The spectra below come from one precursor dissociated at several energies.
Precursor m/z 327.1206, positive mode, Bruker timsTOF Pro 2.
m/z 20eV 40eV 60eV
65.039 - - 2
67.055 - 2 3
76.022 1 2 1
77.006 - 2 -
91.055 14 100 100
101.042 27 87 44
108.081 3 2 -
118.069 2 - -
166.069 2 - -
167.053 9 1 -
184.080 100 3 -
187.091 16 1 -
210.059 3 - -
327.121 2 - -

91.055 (C7H7+) becomes the base peak at high energy, while 184.080 (C9H14NOS+) holds that role at low energy.
Q: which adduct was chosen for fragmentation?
[M+H]+
Fragmentation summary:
187.091 C8H15N2OS+, 184.080 C9H14NOS+, 101.042 C5H9S+, 91.055 C7H7+
So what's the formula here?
C15H22N2O2S2
Predicted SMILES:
O=C(NCCS(=O)Cc1ccccc1)NC1CCCSC1
